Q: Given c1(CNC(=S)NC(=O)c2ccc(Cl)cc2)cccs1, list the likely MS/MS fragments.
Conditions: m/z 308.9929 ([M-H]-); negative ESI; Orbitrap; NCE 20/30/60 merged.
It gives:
154.006 (100), 41.998 (17), 250.009 (17), 57.975 (13), 308.992 (6), 275.004 (5), 170.967 (4), 179.001 (3), 82.995 (2)
